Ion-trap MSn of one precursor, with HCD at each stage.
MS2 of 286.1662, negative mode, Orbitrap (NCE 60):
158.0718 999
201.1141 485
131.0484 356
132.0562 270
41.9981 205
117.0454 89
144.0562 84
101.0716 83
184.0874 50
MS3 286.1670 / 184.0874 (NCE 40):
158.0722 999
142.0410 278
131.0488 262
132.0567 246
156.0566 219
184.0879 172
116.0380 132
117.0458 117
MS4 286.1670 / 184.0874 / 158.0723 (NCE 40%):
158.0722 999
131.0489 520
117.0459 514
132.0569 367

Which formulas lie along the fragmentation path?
C15H20N5O-, minus C4H10N2O gives C11H10N3-, minus C2H2 gives C9H8N3-
adduct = [M-H]-
formula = C15H21N5O
smiles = CN(C)CC(=O)N1CCN(c2cccc3[nH]cnc23)CC1
